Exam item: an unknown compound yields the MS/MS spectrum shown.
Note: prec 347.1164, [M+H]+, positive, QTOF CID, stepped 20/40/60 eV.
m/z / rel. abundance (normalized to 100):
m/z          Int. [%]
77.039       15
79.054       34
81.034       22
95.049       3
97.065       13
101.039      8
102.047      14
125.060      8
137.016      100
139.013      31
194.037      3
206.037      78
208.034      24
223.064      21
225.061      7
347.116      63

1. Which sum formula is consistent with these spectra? C18H19ClN2O3
2. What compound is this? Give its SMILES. Cc1nc(CNC(=O)C2CC3CCC2O3)oc1-c1ccc(Cl)cc1
